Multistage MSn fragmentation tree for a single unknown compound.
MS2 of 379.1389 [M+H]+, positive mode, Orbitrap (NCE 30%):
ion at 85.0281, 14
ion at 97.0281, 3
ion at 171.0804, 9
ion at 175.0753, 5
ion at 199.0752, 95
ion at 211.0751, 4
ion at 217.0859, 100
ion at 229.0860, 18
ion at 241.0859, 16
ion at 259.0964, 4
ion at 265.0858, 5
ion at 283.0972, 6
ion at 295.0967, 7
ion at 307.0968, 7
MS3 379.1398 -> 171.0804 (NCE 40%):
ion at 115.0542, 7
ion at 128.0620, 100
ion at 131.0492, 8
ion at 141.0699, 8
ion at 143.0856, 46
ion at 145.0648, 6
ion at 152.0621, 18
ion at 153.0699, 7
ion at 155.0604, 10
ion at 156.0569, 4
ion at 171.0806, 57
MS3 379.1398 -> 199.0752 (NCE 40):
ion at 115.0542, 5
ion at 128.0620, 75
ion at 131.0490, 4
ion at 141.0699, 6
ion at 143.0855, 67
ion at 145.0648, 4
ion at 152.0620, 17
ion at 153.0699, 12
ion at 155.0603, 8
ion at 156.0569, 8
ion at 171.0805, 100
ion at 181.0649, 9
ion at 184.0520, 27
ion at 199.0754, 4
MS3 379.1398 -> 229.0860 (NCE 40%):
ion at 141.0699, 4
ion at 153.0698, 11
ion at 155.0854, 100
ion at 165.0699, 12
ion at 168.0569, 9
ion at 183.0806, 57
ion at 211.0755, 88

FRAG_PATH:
C19H23O8+ -(C7H12O7)-> C12H11O+
C19H23O8+ -(C6H12O6)-> C13H11O2+
C19H23O8+ -(C5H10O5)-> C14H13O3+
Formula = C19H22O8
Class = Organic oxygen compounds > Organooxygen compounds > Carbohydrates and carbohydrate conjugates
Smiles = CC(=O)c1c(C)cc2cccc(O)c2c1OC1OC(CO)C(O)C(O)C1O
